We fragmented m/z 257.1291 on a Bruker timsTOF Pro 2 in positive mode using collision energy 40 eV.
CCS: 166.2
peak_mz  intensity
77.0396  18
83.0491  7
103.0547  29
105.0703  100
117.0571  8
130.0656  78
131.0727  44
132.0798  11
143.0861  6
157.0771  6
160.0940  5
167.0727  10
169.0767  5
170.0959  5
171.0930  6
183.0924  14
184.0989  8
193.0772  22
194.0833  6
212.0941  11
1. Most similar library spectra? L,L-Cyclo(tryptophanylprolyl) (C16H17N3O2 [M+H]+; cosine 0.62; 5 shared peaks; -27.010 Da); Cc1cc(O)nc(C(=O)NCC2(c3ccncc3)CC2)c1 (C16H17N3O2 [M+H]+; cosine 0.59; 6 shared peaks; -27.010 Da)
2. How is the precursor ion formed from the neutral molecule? [M+H-CH3OH]+
3. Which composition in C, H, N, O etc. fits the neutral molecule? C16H20N2O3
4. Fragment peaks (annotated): 193.0772 C13H9N2+, 183.0924 C12H11N2+, 105.0703 C8H9+, 103.0547 C8H7+, 77.0396 C6H5+
5. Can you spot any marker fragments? 77.0396 = phenyl
6. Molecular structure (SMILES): o1nc(Cc2ccccc2C)nc1C1(OC)CCOCC1
7. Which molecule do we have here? 5-(4-methoxyoxan-4-yl)-3-[(2-methylphenyl)methyl]-1,2,4-oxadiazole
